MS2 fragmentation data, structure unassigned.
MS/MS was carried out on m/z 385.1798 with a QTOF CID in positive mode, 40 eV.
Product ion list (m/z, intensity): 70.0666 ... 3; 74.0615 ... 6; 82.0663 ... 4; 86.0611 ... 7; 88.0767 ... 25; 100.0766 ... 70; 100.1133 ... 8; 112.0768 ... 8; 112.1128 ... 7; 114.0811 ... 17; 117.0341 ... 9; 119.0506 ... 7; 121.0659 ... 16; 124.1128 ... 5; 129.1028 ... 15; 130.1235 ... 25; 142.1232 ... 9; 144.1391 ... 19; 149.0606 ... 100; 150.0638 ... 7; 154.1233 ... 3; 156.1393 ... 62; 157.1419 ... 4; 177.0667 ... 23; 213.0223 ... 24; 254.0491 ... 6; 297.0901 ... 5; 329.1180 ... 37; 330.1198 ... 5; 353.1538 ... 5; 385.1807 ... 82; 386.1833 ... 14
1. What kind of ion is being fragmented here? [M+H]+
2. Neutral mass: 384.1719
3. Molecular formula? C18H28N2O5S
4. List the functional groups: ester, methoxy, tertiary amine, sulfonamide, benzene ring, morpholine
5. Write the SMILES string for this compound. COC(=O)c1ccc(C)c(S(=O)(=O)NCC2CN(CC(C)C)CCO2)c1
6. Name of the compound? methyl 4-methyl-3-({[4-(2-methylpropyl)morpholin-2-yl]methyl}sulfamoyl)benzoate
